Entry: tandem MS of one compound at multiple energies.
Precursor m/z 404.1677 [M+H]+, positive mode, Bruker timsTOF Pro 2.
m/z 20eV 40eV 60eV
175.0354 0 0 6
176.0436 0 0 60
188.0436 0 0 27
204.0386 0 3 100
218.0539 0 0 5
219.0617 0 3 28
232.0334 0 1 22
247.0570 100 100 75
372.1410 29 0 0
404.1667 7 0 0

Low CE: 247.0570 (C14H9F2O2+) most intense. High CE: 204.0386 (C12H6F2O+) most intense.
Fragments: 372.1410 C21H20F2NO3+; 247.0570 C14H9F2O2+; 232.0334 C13H6F2O2+; 219.0617 C13H9F2O+; 204.0386 C12H6F2O+; 188.0436 C12H6F2+; 176.0436 C11H6F2+
Formula: C22H23F2NO4
Smiles: COC(=O)C(C)CN(C(=O)c1ccc(-c2ccc(OC)cc2F)cc1F)C1CC1
